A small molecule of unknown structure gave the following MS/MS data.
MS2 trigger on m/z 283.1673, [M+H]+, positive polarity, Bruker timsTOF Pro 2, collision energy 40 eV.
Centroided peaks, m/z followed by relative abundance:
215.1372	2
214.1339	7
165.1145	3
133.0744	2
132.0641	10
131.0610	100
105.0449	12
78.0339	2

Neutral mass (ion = [M+H]+): 283.1673 - 1.0073 = 282.1600 Da.
Candidates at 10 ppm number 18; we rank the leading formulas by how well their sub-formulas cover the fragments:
C12H19FN6O -1.5 ppm, 90%
C15H18N6 +2.6 ppm, 90%
C12H22N6S -9.4 ppm, 86%
C14H22N2O4 +7.3 ppm, 18%
Equal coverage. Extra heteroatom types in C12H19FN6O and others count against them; C15H18N6 stands (+2.6 ppm, RDBE 10).
Interpretation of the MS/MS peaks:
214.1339 C13H16N3+, loss of C2H3N3
131.0610 C8H7N2+, loss of C7H12N4
105.0449 C6H5N2+, loss of C9H14N4
Structural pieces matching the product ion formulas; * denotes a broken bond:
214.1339 *C1CCCCN1Cc1cn2ccccc2n1
131.0610 *Cc1cn2ccccc2n1
The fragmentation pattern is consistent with N1(Cc2cn3ccccc3n2)CCCCC1c1nc[nH]n1, formula C15H18N6.
